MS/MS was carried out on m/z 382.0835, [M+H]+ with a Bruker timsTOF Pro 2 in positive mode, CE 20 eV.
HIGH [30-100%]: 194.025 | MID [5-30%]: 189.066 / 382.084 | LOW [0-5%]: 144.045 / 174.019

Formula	C17H14F3N3O2S
Precursor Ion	C17H15F3N3O2S+
Groups	amide, benzene ring, thiazole, trifluoromethyl
Smiles	n1oc(C(=O)NC(CC)c2nc(C(F)(F)F)cs2)cc1-c1ccccc1
